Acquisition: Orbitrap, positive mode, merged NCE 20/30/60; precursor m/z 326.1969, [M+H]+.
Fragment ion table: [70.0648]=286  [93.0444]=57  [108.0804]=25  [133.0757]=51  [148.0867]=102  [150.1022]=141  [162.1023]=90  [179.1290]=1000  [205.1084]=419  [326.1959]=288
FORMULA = C18H23N5O
SMILES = Cc1ccc(NC(=O)NCc2nccc(N3CCCC3)n2)c(C)c1
